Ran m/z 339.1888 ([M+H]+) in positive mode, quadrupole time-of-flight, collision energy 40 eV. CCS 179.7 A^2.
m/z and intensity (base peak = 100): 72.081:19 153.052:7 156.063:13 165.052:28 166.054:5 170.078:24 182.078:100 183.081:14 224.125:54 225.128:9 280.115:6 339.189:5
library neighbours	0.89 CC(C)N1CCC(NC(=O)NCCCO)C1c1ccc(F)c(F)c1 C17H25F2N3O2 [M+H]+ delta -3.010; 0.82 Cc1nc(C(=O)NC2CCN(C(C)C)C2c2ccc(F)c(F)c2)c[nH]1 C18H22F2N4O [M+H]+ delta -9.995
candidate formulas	C18H24F2N2O2 (+2.8 ppm), C18H27FN2OS (-3.8 ppm), C10H26N8O3S (-9.9 ppm); 34 CHNOPSFCl formulas within 10 ppm
formula	C18H24F2N2O2
fragments	224.125 C13H16F2N+; 182.078 C10H10F2N+; 165.052 C10H7F2+
smiles	CC(C)N1CCC(NC(=O)C2CCOC2)C1c1ccc(F)c(F)c1
